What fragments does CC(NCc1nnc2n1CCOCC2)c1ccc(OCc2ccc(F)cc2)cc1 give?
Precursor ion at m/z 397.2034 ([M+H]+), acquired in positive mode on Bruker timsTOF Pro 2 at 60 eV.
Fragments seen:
  109.0455(100) C7H6F+
  140.0823(23) C6H10N3O+
  152.0830(16)
  96.0559(9) C4H6N3+
  169.1085(6) C7H13N4O+
  83.0292(2)
CCS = 268.7
